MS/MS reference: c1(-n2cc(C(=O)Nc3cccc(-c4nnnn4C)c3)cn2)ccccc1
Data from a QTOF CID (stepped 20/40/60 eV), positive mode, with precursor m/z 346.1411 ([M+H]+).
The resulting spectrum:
116.050 12
144.045 13
145.077 19
171.056 100
289.109 16
303.124 65
318.135 20
346.142 31
Ion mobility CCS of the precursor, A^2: 192.2
